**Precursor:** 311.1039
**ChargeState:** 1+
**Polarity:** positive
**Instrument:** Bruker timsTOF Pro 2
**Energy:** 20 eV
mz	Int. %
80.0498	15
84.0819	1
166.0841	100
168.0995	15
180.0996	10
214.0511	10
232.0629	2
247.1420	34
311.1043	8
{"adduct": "[M+H]+", "neutral_mass": "310.0963", "candidate_formulas": "C13H21F2O2PS (-0.5 ppm), C12H17F3N2O2S (+1.1 ppm), C14H18ClF3O2 (+6.1 ppm), C7H16Cl2N10 (+9.6 ppm); 57 CHNOPSFCl formulas within 10 ppm", "formula": "C12H17F3N2O2S", "fragments": "214.0511 C7H11F3NOS+; 168.0995 C7H13F3N+; 166.0841 C7H11F3N+; 80.0498 C5H6N+", "rdbe": "4", "smiles": "N#CC1(CS(=O)(=O)N2CCCC(CC(F)(F)F)C2)CC1"}
